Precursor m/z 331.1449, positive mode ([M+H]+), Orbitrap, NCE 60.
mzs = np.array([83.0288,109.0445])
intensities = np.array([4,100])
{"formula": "C18H19FN2O3", "fragments": "109.0445 C7H6F+", "smiles": "O=C(Nc1ccc(=O)n(Cc2cccc(F)c2)c1)C1CCCOC1"}
